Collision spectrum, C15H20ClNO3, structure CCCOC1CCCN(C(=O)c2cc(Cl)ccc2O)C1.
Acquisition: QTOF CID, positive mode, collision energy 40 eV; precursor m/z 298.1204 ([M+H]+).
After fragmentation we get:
(84.0810 100) / (98.9999 10) / (126.9951 13) / (144.1385 3) / (154.9901 95)
CCS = 166.6
